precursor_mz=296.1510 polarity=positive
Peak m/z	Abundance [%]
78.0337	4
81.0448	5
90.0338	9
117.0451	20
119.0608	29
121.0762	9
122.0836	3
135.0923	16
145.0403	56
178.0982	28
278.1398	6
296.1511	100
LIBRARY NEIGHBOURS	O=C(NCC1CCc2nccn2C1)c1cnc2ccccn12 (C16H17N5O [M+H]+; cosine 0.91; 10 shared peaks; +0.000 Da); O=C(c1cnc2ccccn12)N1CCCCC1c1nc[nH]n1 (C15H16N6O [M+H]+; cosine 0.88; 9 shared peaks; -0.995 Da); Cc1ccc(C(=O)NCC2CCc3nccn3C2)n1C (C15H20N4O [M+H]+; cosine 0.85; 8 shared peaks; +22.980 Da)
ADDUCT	[M+H]+
NEUTRAL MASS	295.1433
FORMULA	C16H17N5O
FRAGMENTS	178.0982 C9H12N3O+, 145.0403 C8H5N2O+, 135.0923 C8H11N2+, 119.0608 C7H7N2+, 117.0451 C7H5N2+
SMILES	O=C(NCC1CCc2nccn2C1)c1cn2ccccc2n1
NAME	N-({5H,6H,7H,8H-imidazo[1,2-a]pyridin-6-yl}methyl)imidazo[1,2-a]pyridine-2-carboxamide
INSTRUMENT	Bruker timsTOF Pro 2
COLLISION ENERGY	20/40/60 eV combined
CCS	170.4
